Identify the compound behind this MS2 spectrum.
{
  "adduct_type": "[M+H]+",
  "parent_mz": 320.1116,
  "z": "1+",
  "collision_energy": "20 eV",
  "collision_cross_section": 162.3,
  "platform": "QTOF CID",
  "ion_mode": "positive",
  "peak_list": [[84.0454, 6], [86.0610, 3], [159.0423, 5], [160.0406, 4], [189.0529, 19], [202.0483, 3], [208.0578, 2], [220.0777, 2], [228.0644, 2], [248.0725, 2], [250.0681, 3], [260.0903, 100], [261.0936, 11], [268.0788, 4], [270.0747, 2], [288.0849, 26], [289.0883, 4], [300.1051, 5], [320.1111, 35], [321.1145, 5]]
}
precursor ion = C14H17F3NO4+
formula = C14H16F3NO4
rdbe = 6
smiles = COC(C(=O)NC1COCC1O)c1ccccc1C(F)(F)F
name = rac-N-[(3R,4R)-4-hydroxyoxolan-3-yl]-2-methoxy-2-[2-(trifluoromethyl)phenyl]acetamide
